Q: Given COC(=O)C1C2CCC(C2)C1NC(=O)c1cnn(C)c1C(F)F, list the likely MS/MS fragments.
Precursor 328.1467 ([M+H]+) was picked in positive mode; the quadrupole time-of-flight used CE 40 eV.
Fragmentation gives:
SMALL PEAKS (0-5%):
87.0442 93.0701 139.0305
MID-SIZE PEAKS (5-30%):
93.0339
BIG PEAKS (30-100%):
121.0651 159.0370
CCS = 171.4
